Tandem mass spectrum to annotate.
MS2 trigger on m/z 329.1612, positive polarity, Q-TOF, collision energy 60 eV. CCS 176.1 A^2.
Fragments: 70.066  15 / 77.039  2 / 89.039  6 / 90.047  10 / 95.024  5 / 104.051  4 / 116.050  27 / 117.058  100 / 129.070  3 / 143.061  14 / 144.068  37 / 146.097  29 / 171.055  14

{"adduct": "[M+H]+", "fragments": "171.055 C10H7N2O+, 144.068 C9H8N2+, 70.066 C4H8N+", "diagnostic_ions": "77.039 = phenyl, 70.066 = pyrrolinium (proline/pyrrolidine immonium)", "formula": "C17H20N4O3", "smiles": "CON(C)C(=O)C1CCCN1C(=O)c1cncn1-c1ccccc1"}
